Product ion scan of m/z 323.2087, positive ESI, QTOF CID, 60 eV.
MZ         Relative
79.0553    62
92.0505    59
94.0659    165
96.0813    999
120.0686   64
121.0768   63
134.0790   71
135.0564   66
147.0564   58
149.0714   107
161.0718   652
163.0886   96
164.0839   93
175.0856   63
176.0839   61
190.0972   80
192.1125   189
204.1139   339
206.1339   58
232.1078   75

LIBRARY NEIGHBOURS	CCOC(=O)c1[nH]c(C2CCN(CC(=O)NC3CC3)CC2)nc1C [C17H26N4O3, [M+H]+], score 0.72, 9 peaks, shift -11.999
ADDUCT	[M+H]+
FORMULA	C16H26N4O3
PRECURSOR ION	C16H27N4O3+
SMILES	CCOC(=O)c1[nH]c(C2CCN(C(=O)CN(C)C)CC2)nc1C
